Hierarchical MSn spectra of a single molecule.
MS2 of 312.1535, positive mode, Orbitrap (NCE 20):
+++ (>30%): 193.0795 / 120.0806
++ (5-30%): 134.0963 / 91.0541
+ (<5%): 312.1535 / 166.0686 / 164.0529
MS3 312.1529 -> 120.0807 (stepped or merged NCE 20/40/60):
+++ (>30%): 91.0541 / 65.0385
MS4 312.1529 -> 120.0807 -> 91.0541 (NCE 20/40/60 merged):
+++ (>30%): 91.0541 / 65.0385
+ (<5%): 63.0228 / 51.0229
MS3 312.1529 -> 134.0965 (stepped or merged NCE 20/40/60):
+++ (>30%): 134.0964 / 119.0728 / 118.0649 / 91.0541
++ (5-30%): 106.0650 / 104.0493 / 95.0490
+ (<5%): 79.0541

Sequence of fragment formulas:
C18H22N3S+ -(C10H12N2S)-> C8H10N+ -(CH3N)-> C7H7+
C18H22N3S+ -(C9H10N2S)-> C9H12N+
Fragmented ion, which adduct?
[M+H]+
Composition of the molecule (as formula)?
C18H21N3S
Suggested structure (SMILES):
CCc1ccccc1N1CN(Cc2ccccc2)CNC1=S
